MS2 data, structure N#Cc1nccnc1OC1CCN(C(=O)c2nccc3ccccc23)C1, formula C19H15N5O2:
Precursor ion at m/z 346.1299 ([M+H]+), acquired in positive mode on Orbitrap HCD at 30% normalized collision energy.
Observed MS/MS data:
**+++ [over 30%]** 146.060 / 174.055 / 225.102 [C14H13N2O+] / 346.129 [C19H16N5O2+]
**+ [up to 5%]** 128.050 [C9H6N+]
